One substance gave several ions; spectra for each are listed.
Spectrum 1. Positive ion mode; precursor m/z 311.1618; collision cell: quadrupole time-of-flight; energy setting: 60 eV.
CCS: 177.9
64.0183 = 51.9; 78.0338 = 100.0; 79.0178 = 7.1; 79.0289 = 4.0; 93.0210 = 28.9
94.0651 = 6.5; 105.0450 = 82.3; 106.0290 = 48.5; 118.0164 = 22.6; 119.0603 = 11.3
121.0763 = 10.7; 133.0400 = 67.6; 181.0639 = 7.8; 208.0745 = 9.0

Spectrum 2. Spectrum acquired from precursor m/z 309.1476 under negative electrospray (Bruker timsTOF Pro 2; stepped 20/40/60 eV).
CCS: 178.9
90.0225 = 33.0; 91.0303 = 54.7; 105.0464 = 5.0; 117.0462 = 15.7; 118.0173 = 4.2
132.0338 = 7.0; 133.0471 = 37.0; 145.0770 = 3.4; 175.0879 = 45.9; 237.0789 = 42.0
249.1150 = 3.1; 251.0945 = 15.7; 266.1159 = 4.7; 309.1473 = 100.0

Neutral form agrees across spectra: 310.1545 from 311.1618 as [M+H]+, 310.1549 from 309.1476 as [M-H]-.
Q: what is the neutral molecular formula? C16H18N6O
What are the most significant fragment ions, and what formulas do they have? from the [M+H]+ precursor, 133.0400 C7H5N2O+, 121.0763 C7H9N2+, 119.0603 C7H7N2+, 105.0450 C6H5N2+, 94.0651 C6H8N+
Structure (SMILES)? c1ccc(NC(=O)c2cnc3c(c2)nnn3C)c(NCCC)c1
